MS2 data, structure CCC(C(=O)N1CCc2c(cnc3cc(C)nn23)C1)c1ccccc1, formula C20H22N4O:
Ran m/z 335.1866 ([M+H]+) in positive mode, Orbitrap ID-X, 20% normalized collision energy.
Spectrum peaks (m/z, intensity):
160.0869	122	C9H10N3+
189.1134	48	C10H13N4+
335.1866	999	C20H23N4O+
